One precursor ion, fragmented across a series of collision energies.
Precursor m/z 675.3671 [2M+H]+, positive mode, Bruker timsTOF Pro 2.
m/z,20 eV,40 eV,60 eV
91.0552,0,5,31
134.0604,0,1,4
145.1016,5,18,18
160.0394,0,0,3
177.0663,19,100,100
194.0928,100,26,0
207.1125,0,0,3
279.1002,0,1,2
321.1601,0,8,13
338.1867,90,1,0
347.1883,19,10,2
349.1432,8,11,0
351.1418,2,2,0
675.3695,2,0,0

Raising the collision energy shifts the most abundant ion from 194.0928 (C9H12N3O2+) to 177.0663 (C9H9N2O2+).
Question: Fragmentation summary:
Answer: 338.1867 C20H24N3O2+; 321.1601 C20H21N2O2+; 194.0928 C9H12N3O2+; 177.0663 C9H9N2O2+; 145.1016 C11H13+; 91.0552 C7H7+
Question: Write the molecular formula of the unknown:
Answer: C20H23N3O2
Question: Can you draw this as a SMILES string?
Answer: NC(=O)c1cccc(CNC(=O)NC(c2ccccc2)C2CCC2)c1
